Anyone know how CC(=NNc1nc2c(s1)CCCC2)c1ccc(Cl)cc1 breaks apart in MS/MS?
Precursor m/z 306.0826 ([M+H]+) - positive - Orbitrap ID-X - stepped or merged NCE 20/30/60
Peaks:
42.034(8),
67.054(12),
92.049(3),
93.057(3),
94.065(12),
95.049(2),
95.073(3),
111.026(10),
119.060(8),
126.037(72),
153.048(100),
154.042(74),
306.083(23)
